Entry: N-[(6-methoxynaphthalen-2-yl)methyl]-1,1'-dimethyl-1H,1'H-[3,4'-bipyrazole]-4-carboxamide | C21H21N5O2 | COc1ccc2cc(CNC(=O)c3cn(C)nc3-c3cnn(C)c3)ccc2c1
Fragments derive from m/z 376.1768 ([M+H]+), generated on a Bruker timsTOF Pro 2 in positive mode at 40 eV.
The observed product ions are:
strong (>30%): 171.0810 [C12H11O+]
medium (5-30%): 189.0775 [C9H9N4O+]
weak (<5%): 128.0624 [C10H8+] 156.0572
Ion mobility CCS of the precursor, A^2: 192.1
